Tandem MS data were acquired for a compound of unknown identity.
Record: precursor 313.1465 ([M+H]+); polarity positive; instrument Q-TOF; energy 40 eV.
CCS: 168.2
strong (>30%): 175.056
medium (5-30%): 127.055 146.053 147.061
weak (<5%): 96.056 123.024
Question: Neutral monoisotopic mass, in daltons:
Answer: 312.1386
Question: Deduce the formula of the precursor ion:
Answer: C17H18FN4O+
Question: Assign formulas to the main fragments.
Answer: 175.056 C11H8FO+; 147.061 C10H8F+; 146.053 C10H7F+
Question: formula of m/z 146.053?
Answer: C10H7F+
Question: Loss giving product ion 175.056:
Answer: C6H10N4
Question: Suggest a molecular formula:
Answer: C17H17FN4O
Question: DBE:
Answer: 11
Question: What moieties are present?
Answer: secondary amine, benzene ring, furan, aryl fluoride
Question: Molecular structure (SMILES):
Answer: Fc1ccccc1-c1ccc(CNC2CCc3ncnn3C2)o1
